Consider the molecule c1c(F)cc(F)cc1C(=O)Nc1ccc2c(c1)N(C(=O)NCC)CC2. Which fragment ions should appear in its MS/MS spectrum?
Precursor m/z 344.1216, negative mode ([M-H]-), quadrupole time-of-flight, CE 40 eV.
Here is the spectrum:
No.	Ion m/z	I	annotation
1	93.0154	19
2	113.0208	55	C6H3F2-
3	157.0406	20	C9H5N2O-
4	159.0564	100	C9H7N2O-
5	271.0683	5
6	273.0855	80	C15H11F2N2O-
CCS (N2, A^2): 182.6
